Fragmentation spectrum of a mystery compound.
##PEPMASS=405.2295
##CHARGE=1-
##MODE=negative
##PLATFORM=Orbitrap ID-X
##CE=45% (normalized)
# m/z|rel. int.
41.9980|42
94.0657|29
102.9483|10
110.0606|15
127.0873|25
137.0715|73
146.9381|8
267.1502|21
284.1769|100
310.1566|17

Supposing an [M-H]- ion, M works out to 405.2295 + 1.0073 = 406.2368 Da.
Candidates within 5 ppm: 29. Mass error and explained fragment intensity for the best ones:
C24H30N4O2 -0.2 ppm, 95%
C14H28F2N10O2 +0.7 ppm, 95%
C16H34N6O4S +1.4 ppm, 95%
C21H31FN4O3 -3.1 ppm, 95%
Candidate C24H30N4O2 preferred (-0.2 ppm, RDBE 12); candidates such as C14H28F2N10O2 achieve the same coverage only with more heteroatom kinds.
Going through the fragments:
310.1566 C18H20N3O2-, loss of C6H9N
284.1769 C17H22N3O-, loss of C7H7NO
267.1502 C17H19N2O-, loss of C7H10N2O
137.0715 C7H9N2O-, loss of C17H20N2O
127.0873 C6H11N2O-, loss of C18H18N2O
110.0606 C6H8NO-, loss of C18H21N3O
94.0657 C6H8N-, loss of C18H21N3O2
41.9980 CNO-, loss of C23H29N3O; cyanate
Portions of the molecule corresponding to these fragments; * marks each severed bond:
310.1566 *C(=O)N1CCCC(C(=O)NCCc2c[nH]c3ccc(C)cc23)C1
284.1769 *N1CCCC(C(=O)NCCc2c[nH]c3ccc(C)cc23)C1
267.1502 *CCCC(C*)C(=O)NCCc1c[nH]c2ccc(C)cc12
137.0715 *N(*)C(=O)c1[nH]c(C)cc1C
Record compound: 1-(3,5-DIMETHYL-1H-PYRROLE-2-CARBONYL)-N-[2-(5-METHYL-1H-INDOL-3-YL)ETHYL]PIPERIDINE-3-CARBOXAMIDE [C24H30N4O2] C1CC(C(=O)NCCc2c[nH]c3ccc(C)cc23)CN(C(=O)c2[nH]c(C)cc2C)C1
